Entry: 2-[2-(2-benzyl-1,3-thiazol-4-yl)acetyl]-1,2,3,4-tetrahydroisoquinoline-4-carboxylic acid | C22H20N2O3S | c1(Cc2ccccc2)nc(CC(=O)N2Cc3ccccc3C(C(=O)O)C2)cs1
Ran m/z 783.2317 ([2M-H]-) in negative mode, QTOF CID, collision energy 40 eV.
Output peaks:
strong (>30%): 347.1230 [C21H19N2OS-]
medium (5-30%): 188.0515
